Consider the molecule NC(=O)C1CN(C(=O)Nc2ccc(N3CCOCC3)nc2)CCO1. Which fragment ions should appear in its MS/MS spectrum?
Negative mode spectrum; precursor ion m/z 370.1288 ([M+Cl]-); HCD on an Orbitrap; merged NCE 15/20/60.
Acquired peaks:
    41.9982 : 76 (CNO-)
    72.0089 : 90 (C2H2NO2-)
    74.0245 : 83 (C2H4NO2-)
    129.0666 : 233 (C5H9N2O2-)
    173.0956 : 104 (C10H11N3-)
    274.1556 : 317
    334.1520 : 999 (C15H20N5O4-)
    370.1285 : 553
